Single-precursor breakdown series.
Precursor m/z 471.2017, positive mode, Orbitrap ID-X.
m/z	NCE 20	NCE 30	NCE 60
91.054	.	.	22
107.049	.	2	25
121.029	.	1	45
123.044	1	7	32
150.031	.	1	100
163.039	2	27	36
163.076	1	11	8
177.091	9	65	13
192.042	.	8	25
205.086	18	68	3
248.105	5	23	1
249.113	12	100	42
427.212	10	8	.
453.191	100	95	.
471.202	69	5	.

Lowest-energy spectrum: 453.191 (C26H29O7+) on top. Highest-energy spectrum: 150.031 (C8H6O3+) on top.
ADDUCT	[M+H]+
FORMULA	C26H30O8
CLASS	Isocoumarins and derivatives
SMILES	c1(C(=O)O)c(O)cc(O)c(Oc2cc(O)cc3cc(CCCCC)oc(=O)c23)c1CCCCC
